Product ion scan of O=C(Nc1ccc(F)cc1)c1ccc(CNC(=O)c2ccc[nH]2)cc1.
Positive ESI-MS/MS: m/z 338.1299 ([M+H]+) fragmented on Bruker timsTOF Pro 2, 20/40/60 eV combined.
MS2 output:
[89.039, 29] [C7H5+], [90.046, 74], [94.029, 32] [C5H4NO+], [109.040, 24] [C5H5N2O+], [118.042, 100], [134.061, 25], [228.083, 65] [C14H11FNO+], [338.130, 57] [C19H17FN3O2+]
CCS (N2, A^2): 189.3
